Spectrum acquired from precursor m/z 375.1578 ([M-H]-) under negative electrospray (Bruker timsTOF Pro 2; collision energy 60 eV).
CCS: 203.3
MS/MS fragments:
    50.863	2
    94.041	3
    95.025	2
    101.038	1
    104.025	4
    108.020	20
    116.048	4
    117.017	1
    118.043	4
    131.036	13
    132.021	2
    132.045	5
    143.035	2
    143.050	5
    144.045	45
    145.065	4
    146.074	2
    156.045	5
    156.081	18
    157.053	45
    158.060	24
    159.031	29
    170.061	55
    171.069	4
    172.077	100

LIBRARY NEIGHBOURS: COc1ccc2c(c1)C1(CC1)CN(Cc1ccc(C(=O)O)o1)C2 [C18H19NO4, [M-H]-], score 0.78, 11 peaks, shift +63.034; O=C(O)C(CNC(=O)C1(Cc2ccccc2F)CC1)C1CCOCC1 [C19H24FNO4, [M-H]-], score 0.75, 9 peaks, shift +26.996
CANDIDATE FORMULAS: C20H20N6O2 (+0.8 ppm), C13H30Cl2N4O4 (+1.8 ppm), C15H28F4N2S2 (+5.5 ppm); 96 CHNOPSFCl formulas within 10 ppm
FORMULA: C20H20N6O2
SMILES: c12cc(OC)ccc1CN(C(=O)Nc1cnn(-c3ncccn3)c1)CC21CC1
